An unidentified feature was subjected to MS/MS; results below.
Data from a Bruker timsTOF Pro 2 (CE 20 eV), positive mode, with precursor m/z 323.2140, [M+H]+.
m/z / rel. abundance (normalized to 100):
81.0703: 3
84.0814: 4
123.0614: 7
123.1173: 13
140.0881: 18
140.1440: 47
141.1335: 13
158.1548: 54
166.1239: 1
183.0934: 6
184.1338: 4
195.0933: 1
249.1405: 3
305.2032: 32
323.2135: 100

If [M+H]+ is correct, the neutral compound is 323.2140 - 1.0073 = 322.2067 Da.
With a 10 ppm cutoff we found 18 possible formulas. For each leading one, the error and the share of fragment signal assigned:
C18H27FN2O2 +3.3 ppm, 94%
C21H26N2O +6.9 ppm, 80%
C11H24F2N8O +8.1 ppm, 86%
Selected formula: C18H27FN2O2 (error +3.3 ppm, RDBE 6).
Key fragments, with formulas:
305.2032 C18H26FN2O+, loss of water (H2O)
183.0934 C9H12FN2O+, loss of C9H16O
158.1548 C9H20NO+, loss of C9H8FNO
140.1440 C9H18N+, loss of C9H10FNO2
140.0881 C8H11FN+, loss of C10H17NO2
123.1173 C9H15+, loss of C9H13FN2O2
123.0614 C8H8F+, loss of C10H20N2O2
Suggested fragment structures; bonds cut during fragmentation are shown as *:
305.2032 *CC1(CC(C)C)CCCN1C(=O)NCCc1ccc(F)cc1
183.0934 *N(*)C(=O)NCCc1ccc(F)cc1
158.1548 *N1CCCC1(CO)CC(C)C
140.1440 *CC1(CC(C)C)CCCN1*
Compound: N-[2-(4-fluorophenyl)ethyl]-2-(hydroxymethyl)-2-(2-methylpropyl)pyrrolidine-1-carboxamide. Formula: C18H27FN2O2. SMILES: CC(C)CC1(CO)CCCN1C(=O)NCCc1ccc(F)cc1.
